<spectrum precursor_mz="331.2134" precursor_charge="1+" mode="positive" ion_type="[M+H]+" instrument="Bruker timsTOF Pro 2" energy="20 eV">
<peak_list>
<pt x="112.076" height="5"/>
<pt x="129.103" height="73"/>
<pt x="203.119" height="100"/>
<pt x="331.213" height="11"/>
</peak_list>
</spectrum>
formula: C18H26N4O2
fragments: 203.119 C12H15N2O+, 129.103 C6H13N2O+, 112.076 C6H10NO+
smiles: C(=O)(NCC1CCN(c2ccccc2)C1)N1CCC(C(N)=O)CC1
